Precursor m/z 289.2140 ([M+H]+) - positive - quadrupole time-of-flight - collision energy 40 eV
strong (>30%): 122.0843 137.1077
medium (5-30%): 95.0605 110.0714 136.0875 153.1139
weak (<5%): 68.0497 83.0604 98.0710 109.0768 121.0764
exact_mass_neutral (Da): 288.2062
Parent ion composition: C15H25N6+
Which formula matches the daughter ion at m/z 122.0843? C7H10N2+
Assign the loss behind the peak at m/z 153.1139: C8H12N2
What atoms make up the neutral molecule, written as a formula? C15H24N6
Structure, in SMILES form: Cc1nc2n(n1)CC(NCc1c[nH]nc1C(C)(C)C)CC2
